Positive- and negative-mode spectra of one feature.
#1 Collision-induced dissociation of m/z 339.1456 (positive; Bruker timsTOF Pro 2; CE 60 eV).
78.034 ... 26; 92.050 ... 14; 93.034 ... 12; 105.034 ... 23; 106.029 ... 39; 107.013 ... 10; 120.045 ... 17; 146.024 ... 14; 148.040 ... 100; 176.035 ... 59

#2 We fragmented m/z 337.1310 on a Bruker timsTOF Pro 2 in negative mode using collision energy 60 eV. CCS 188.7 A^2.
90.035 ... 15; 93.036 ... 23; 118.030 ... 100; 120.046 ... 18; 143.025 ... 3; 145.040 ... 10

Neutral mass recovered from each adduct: 338.1383 from 339.1456 as [M+H]+; 338.1383 from 337.1310 as [M-H]-.
Assigned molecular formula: C18H18N4O3. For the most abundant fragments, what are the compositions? from the [M-H]- precursor, 145.040 C8H5N2O-, 120.046 C7H6NO-, 118.030 C7H4NO-, 93.036 C6H5O-, 90.035 C6H4N-. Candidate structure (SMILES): O=C1COc2c(cccc2C(=O)NC2CCN(c3ccccn3)C2)N1. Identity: 3-oxo-N-[1-(pyridin-2-yl)pyrrolidin-3-yl]-3,4-dihydro-2H-1,4-benzoxazine-8-carboxamide.
